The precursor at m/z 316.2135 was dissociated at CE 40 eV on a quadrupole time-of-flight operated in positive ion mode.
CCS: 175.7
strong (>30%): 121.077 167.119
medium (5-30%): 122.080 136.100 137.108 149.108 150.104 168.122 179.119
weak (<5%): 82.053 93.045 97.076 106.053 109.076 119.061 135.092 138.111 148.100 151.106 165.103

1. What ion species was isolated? [M+H]+
2. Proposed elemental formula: C17H25N5O
3. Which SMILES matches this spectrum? CCn1ccnc1C1OCCC1CNC(C)c1nccnc1C
